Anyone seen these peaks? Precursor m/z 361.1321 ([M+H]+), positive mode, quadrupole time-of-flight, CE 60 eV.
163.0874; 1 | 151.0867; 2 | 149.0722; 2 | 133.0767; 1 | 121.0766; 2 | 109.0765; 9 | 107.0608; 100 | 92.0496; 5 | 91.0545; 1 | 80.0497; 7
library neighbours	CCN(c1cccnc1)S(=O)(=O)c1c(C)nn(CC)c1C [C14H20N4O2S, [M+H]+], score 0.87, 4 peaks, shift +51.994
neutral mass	360.1241
candidate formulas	C19H21ClN2O3 (+2.1 ppm), C14H30Cl2N2S2 (+5.8 ppm), C23H21O2P (-8.6 ppm), C17H20ClF3N2O (+8.9 ppm), C16H20F3N2O2P (+9.4 ppm); 100 CHNOPSFCl formulas within 10 ppm
formula	C19H21ClN2O3
smiles	CC(=O)Nc1ccc(NC(=O)CCCOc2ccc(Cl)cc2C)cc1
name	4-(4-chloro-2-methylphenoxy)-N-(4-acetamidophenyl)butanamide
